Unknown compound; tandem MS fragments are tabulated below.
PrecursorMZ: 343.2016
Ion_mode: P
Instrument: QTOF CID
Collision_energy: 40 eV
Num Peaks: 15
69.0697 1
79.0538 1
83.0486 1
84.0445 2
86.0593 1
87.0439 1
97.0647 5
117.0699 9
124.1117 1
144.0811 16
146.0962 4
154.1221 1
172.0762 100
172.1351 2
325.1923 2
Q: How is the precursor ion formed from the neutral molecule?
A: [M+H]+
Q: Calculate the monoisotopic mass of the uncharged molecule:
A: 342.1943
Q: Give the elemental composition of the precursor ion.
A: C20H27N2O3+
Q: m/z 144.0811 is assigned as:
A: C10H10N+
Q: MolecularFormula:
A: C20H26N2O3
Q: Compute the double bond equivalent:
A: 9
Q: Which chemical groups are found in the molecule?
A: amide; benzene ring; indole; morpholine
Q: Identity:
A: 4-(4,5-dimethyl-1H-indole-2-carbonyl)-2-methyl-1,9-dioxa-4-azaspiro[5.5]undecane
Q: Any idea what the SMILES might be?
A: Cc1ccc2[nH]c(C(=O)N3CC(C)OC4(CCOCC4)C3)cc2c1C
